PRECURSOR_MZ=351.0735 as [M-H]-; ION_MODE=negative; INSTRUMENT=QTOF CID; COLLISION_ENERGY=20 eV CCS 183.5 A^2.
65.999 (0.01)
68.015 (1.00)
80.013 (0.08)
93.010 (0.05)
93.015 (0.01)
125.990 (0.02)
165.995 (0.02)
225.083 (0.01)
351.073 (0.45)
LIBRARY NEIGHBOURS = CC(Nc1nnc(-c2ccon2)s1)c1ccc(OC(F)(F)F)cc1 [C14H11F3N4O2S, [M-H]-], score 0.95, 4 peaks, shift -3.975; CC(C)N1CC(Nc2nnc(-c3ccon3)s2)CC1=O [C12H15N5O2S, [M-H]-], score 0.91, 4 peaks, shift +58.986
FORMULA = C15H14F2N4O2S
SMILES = CCC(Nc1nnc(-c2ccon2)s1)c1ccc(OC(F)F)cc1
NAME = N-{1-[4-(difluoromethoxy)phenyl]propyl}-5-(1,2-oxazol-3-yl)-1,3,4-thiadiazol-2-amine
